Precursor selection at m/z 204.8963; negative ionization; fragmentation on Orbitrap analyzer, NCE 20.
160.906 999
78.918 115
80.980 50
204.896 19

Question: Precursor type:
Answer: [M-H]-
Question: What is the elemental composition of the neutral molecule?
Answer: C5H3BrO2S
Question: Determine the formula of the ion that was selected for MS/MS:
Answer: C5H2BrO2S-
Question: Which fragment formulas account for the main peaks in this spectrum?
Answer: 160.906 C4H2BrS-; 80.980 C4HS-; 78.918 Br-
Question: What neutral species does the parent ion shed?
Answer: CO2 (carbon dioxide) to 160.906
Question: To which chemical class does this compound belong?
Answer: Thiophenes / Thiophene carboxylic acids and derivatives
Question: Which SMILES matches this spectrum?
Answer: O=C(O)c1ccc(Br)s1
